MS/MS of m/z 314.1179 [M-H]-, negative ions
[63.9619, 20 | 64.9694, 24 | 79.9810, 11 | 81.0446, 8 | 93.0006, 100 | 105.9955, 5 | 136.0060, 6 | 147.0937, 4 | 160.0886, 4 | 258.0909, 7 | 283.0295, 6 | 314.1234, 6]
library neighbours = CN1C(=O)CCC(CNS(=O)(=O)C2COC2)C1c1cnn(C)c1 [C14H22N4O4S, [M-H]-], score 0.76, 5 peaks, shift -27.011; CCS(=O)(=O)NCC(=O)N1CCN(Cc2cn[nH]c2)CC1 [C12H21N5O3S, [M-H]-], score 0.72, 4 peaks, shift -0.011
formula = C13H21N3O4S
fragments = 258.0909 C10H16N3O3S-, 136.0060 C3H6NO3S-, 105.9955 C2H4NO2S-, 93.0006 C2H5O2S-, 81.0446 C4H5N2-, 79.9810 H2NO2S-, 64.9694 HO2S-, 63.9619 O2S-
smiles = Cn1nccc1C1OCCCC1CNS(=O)(=O)C1COC1
instrument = Bruker timsTOF Pro 2
collision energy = 40 eV
ccs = 179.1
